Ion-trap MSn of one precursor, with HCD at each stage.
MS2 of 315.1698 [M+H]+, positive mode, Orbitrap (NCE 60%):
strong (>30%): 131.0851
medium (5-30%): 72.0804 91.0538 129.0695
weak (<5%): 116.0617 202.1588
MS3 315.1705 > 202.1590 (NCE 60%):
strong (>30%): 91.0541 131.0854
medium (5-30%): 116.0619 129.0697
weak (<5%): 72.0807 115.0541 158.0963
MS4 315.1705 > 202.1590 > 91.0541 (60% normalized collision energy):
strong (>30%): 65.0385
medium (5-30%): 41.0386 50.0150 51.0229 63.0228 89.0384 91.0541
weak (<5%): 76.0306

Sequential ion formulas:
C18H23N2O3+ -(C4H3NO3)-> C14H20N+ -(C7H13N)-> C7H7+
{"formula": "C18H22N2O3", "name": "2-{[propyl(1,2,3,4-tetrahydronaphthalen-2-yl)amino]methyl}-1,3-oxazole-4-carboxylic acid", "smiles": "CCCN(Cc1nc(C(=O)O)co1)C1CCc2ccccc2C1"}
